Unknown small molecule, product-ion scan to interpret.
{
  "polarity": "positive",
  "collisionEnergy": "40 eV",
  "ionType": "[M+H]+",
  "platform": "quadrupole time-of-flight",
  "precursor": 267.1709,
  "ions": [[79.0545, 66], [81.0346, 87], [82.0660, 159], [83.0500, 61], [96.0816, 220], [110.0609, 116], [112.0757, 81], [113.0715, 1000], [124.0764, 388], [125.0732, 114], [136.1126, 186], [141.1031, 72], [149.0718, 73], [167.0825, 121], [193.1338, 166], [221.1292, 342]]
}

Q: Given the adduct [M+H]+, what is the neutral mass? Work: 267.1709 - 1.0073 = 266.1636 Da.
There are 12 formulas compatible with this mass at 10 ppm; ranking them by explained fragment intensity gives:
C14H22N2O3 +2.2 ppm, 97%
C7H19FN8O2 +8.0 ppm, 82%
C8H23N6O2P +6.1 ppm, 74%
C7H22N8OS -0.4 ppm, 67%
C12H19FN6 -7.1 ppm, 29%
In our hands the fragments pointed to C14H22N2O3: +2.2 ppm, RDBE 5.
Top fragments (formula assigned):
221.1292 C12H17N2O2+, loss of ethanol (C2H6O)
136.1126 C9H14N+, loss of C5H9NO3
124.0764 C7H10NO+, loss of C7H13NO2
113.0715 C5H9N2O+, loss of C9H14O2
96.0816 C6H10N+, loss of C8H13NO3
Solution: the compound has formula C14H22N2O3 and SMILES CCOC1CC(C(=O)N2CCC3(CNC(=O)C3)C2)C1.
